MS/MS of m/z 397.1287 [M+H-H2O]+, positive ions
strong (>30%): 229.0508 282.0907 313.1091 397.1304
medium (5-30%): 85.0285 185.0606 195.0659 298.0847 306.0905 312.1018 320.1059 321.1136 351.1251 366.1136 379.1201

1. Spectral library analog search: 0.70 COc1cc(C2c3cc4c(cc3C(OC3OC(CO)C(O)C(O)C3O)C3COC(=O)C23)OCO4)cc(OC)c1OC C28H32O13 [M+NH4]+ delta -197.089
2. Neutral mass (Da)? 414.1315
3. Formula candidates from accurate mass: C15H28ClN2O7P (-0.7 ppm), C22H22O8 (+1.3 ppm), C24H19FN4S (+1.3 ppm), C20H27FO4S2 (-3.6 ppm); 101 CHNOPSFCl formulas within 5 ppm
4. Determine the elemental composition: C22H22O8
5. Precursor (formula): C22H21O7+
6. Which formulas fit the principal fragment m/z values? 351.1251 C21H19O5+, 321.1136 C20H17O4+, 320.1059 C20H16O4+, 313.1091 C18H17O5+, 306.0905 C19H14O4+, 298.0847 C17H14O5+, 282.0907 C17H14O4+, 229.0508 C13H9O4+
7. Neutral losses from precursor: CH2O2 (formic acid (or H2O + CO)) to 351.1251
8. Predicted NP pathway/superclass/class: Shikimates and Phenylpropanoids; Lignans
9. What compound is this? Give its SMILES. c1(C2c3cc4c(cc3C(O)C3COC(=O)C23)OCO4)cc(OC)c(OC)c(OC)c1
10. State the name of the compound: (-)-epipodophyllotoxin
11. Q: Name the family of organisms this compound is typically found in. Berberidaceae
12. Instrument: Orbitrap ID-X
13. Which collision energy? NCE 30
